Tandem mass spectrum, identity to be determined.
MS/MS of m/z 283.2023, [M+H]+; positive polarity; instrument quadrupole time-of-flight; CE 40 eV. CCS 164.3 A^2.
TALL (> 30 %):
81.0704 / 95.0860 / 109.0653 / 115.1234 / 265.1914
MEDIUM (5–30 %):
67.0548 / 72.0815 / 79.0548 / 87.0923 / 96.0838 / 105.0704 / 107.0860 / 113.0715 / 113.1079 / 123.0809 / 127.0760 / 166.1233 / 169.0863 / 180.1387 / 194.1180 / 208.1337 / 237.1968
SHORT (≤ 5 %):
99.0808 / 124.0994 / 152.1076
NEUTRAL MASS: 282.1943
PRECURSOR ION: C15H27N2O3+
FRAGMENTS: 265.1914 C15H25N2O2+; 115.1234 C6H15N2+; 109.0653 C7H9O+; 95.0860 C7H11+; 81.0704 C6H9+
NEUTRAL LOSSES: H2O (water) to 265.1914
FORMULA: C15H26N2O3
RDBE: 4
GROUPS: carboxylic acid; amide; tertiary amine
SMILES: CN1CCCN(C(=O)CC2(CC(=O)O)CCCC2)CC1
